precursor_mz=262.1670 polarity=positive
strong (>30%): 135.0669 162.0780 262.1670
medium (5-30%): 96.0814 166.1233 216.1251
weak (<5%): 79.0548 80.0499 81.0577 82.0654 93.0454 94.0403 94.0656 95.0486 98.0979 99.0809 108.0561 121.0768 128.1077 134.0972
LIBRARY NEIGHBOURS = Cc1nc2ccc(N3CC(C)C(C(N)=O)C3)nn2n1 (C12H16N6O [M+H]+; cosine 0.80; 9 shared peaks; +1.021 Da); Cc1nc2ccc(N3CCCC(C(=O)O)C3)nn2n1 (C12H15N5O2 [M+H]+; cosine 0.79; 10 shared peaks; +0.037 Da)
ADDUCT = [M+H]+
NEUTRAL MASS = 261.1590
CANDIDATE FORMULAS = C13H19N5O (+2.9 ppm), C13H27NS2 (+4.7 ppm), C10H23N5OS (-10.0 ppm); 8 CHNOPSFCl formulas within 10 ppm
FORMULA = C13H19N5O
PRECURSOR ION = C13H20N5O+
FRAGMENTS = 216.1251 C11H14N5+, 162.0780 C7H8N5+, 135.0669 C6H7N4+
GROUPS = methoxy; pyrrolidine
SMILES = COCC1(C)CCN(c2ccc3nc(C)nn3n2)C1
NAME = 3-(methoxymethyl)-3-methyl-1-{2-methyl-[1,2,4]triazolo[1,5-b]pyridazin-6-yl}pyrrolidine
INSTRUMENT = Bruker timsTOF Pro 2
COLLISION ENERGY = 40 eV
CCS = 162.7
